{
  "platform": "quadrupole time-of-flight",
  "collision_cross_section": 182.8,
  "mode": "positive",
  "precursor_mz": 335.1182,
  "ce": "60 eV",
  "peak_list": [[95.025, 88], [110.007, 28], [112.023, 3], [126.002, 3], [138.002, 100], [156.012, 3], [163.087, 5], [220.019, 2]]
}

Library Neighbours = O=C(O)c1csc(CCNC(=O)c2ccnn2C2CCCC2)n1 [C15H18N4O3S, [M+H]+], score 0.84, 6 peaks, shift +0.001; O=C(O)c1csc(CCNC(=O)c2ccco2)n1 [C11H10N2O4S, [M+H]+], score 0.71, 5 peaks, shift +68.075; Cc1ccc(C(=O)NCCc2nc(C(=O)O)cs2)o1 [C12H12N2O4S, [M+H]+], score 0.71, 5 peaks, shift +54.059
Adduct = [M+H]+
Formula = C15H18N4O3S
Fragments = 163.087 C9H11N2O+, 138.002 C6H4NOS+, 112.023 C5H6NS+, 110.007 C5H4NS+, 95.025 C4H3N2O+
Smiles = O=C(O)c1csc(CCNC(=O)c2ccn(C3CCCC3)n2)n1
